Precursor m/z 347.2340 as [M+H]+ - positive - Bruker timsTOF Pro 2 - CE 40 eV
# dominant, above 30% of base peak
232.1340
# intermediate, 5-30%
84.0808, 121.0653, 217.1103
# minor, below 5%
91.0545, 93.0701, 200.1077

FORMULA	C20H30N2O3
SMILES	COc1ccccc1CC(=O)N1CCCC1CN1CC(C)OC(C)C1
NAME	1-{2-[(2,6-dimethylmorpholin-4-yl)methyl]pyrrolidin-1-yl}-2-(2-methoxyphenyl)ethan-1-one
